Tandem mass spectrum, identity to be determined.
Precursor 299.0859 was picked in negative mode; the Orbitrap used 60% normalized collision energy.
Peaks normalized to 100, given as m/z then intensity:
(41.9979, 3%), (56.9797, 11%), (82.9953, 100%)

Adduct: [M-H]-
Precursor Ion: C16H15N2O2S-
Fragments: 41.9979 CNO-
Formula: C16H16N2O2S
Rdbe: 10
Smiles: Cc1cc(NC(=O)c2ccsc2)ccc1N1CCCC1=O
